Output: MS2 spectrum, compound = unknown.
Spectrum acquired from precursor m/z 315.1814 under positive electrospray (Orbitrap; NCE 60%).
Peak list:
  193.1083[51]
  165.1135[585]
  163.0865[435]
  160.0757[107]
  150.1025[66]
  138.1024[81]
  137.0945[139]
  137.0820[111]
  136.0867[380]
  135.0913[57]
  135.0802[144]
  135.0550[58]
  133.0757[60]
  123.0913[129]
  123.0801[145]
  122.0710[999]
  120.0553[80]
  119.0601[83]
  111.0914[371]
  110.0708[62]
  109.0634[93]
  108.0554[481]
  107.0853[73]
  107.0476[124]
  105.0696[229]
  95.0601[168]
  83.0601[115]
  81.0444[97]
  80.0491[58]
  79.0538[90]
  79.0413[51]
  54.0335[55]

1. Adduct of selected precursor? [M+H]+
2. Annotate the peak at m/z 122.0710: C6H8N3+
3. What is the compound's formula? C17H22N4O2
4. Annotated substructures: amide; benzene ring; pyrazole
5. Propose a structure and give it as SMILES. CCn1ncc(C=NNC(=O)COc2cc(C)cc(C)c2)c1C
